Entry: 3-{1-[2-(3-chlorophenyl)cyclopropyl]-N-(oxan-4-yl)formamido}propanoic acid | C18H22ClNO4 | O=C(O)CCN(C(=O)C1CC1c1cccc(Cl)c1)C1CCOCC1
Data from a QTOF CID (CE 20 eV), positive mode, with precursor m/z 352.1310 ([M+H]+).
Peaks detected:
174.113  100 (C8H16NO3+), 179.026  77 (C10H8ClO+), 352.131  18 (C18H23ClNO4+), 144.057  18, 334.121  15 (C18H21ClNO3+), 268.074  15 (C13H15ClNO3+), 250.064  13 (C13H13ClNO2+), 114.091  12 (C6H12NO+)
